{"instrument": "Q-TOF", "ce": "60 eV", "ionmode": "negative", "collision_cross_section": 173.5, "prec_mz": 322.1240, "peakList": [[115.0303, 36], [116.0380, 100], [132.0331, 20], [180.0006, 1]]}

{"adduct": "[M-H]-", "formula": "C15H21N3O3S", "smiles": "c12cccnc1[nH]cc2S(=O)(=O)N1CCC(O)CC(C)(C)C1"}
